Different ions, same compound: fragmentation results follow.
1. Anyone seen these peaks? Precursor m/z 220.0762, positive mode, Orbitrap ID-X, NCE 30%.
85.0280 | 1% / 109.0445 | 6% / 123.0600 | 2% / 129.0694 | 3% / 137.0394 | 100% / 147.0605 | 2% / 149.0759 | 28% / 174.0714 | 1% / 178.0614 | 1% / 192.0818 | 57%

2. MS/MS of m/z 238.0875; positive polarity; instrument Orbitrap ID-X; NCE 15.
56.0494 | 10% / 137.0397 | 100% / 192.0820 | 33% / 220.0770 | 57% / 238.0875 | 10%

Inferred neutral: 237.0795 from 220.0762 as [M+H-H2O]+; 237.0802 from 238.0875 as [M+H]+
1. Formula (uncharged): C12H12FNO3
2. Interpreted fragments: from the [M+H-H2O]+ precursor, 192.0818 C11H11FNO+, 137.0394 C8H6FO+, 109.0445 C7H6F+
3. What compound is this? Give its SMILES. Cc1ccc(F)c(C(=O)NC2(C(=O)O)CC2)c1
